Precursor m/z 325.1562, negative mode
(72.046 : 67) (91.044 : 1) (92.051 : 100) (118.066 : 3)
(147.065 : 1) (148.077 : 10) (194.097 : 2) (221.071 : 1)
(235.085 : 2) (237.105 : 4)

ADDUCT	[M-H]-
FORMULA	C19H22N2O3
PRECURSOR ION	C19H21N2O3-
FRAGMENTS	237.105 C15H13N2O-, 148.077 C9H10NO-, 92.051 C6H6N-, 72.046 C3H6NO-
SMILES	CCC(=O)Nc1cccc(C(=O)Nc2cccc(C(C)OC)c2)c1
INSTRUMENT	Bruker timsTOF Pro 2
COLLISION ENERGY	60 eV
CCS	191.9
